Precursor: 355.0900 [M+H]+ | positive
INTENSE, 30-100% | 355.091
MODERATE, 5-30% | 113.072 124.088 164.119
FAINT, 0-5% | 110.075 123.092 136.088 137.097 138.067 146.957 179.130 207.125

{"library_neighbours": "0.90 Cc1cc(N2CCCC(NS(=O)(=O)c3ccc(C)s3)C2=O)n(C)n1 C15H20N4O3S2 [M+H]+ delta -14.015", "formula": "C14H18N4O3S2", "smiles": "Cc1cc(N2CCCC(NS(=O)(=O)c3cccs3)C2=O)n(C)n1", "name": "N-[1-(1,3-dimethyl-1H-pyrazol-5-yl)-2-oxopiperidin-3-yl]thiophene-2-sulfonamide", "instrument": "Bruker timsTOF Pro 2", "collision_energy": "20/40/60 eV combined", "ccs": "177.8"}
